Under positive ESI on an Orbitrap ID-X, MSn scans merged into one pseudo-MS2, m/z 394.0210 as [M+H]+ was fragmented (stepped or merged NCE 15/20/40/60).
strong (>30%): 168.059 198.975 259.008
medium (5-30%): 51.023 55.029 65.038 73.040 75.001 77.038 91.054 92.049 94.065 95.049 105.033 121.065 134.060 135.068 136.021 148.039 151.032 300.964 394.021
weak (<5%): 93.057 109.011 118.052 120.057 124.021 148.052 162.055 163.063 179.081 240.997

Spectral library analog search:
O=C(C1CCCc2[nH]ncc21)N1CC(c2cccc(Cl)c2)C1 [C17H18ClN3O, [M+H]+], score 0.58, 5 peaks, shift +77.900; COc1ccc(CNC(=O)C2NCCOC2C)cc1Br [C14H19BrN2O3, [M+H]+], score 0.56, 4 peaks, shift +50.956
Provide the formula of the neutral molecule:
C16H16BrN3O2S
Exercise: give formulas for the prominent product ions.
259.008 C9H12BrN2O2+, 198.975 C8H8BrO+, 168.059 C7H10N3S+
Which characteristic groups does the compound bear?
amide; methoxy; aniline nitrogen; benzene ring; aryl bromide
Connectivity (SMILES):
COc1ccc(CC(=O)NNC(=S)Nc2ccccc2)cc1Br
